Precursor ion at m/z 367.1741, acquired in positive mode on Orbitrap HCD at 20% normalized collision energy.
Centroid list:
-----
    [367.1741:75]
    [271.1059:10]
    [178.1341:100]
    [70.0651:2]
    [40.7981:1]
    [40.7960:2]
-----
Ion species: [M+H]+. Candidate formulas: C18H21F3N4O (+0.2 ppm), C14H27ClN4O5 (-0.5 ppm), C14H26F4O6 (+0.7 ppm), C8H19F5N10O (+1.3 ppm), C21H20F2N4 (+3.3 ppm); 34 CHNOPSFCl formulas within 5 ppm. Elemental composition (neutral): C18H21F3N4O. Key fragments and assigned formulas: 271.1059 C13H14F3N2O+; 178.1341 C10H16N3+. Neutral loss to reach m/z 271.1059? C5H8N2. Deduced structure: Cn1nccc1C1CCCN(CC(=O)Nc2cccc(C(F)(F)F)c2)C1.
